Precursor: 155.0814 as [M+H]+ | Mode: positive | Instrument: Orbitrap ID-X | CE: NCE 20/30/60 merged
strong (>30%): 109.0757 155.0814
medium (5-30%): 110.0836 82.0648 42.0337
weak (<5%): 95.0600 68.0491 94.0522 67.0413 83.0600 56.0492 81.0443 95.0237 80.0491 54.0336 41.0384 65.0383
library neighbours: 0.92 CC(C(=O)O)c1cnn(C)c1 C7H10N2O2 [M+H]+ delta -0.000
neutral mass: 154.0742
formula: C7H10N2O2
fragments: 110.0836 C6H10N2+, 109.0757 C6H9N2+, 95.0600 C5H7N2+
smiles: CC(C(=O)O)c1ccnn1C
